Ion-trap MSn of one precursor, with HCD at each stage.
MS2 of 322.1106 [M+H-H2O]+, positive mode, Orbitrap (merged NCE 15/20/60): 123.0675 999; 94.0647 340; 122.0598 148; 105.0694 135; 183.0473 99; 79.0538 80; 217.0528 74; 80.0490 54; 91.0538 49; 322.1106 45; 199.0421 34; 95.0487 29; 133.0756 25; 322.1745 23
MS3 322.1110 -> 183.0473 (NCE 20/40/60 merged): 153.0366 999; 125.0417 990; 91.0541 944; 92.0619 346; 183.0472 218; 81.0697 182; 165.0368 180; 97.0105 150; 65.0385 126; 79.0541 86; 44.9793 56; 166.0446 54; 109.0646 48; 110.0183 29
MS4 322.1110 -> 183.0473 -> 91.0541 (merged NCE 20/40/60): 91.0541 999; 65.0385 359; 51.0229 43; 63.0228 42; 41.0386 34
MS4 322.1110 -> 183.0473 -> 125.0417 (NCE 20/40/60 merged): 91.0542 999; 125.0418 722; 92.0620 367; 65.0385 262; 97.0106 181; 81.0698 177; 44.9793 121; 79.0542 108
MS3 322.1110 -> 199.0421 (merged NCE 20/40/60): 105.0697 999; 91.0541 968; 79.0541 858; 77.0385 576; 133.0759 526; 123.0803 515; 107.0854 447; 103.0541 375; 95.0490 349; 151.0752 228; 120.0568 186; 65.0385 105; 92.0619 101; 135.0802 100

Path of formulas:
C16H20NO4S+ -(C7H9NO2)-> C9H11O2S+ -(C2H4O2S)-> C7H7+
C16H20NO4S+ -(C7H9NO2)-> C9H11O2S+ -(C2H2O2)-> C7H9S+
C16H20NO4S+ -(C7H9NO)-> C9H11O3S+
formula	C16H21NO5S
smiles	COc1cc(C)c(C)cc1S(=O)(=O)NCC(C)(O)c1ccco1
